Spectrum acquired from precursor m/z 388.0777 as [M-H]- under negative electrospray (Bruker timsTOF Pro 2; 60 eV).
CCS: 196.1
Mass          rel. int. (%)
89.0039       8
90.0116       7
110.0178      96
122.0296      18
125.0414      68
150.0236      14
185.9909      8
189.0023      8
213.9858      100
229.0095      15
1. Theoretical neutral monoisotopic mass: 389.0846
2. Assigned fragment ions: 189.0023 C7H6FO3S-, 125.0414 C7H6FO-
3. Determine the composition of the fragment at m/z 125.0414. C7H6FO-
4. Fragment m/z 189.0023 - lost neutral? C11H9N3O
5. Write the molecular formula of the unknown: C18H16FN3O4S
6. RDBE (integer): 12
7. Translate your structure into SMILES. COc1cc(S(=O)(=O)Nc2nnc(-c3ccc4c(c3)CCC4)o2)ccc1F
8. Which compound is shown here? N-[5-(2,3-dihydro-1H-inden-5-yl)-1,3,4-oxadiazol-2-yl]-4-fluoro-3-methoxybenzene-1-sulfonamide
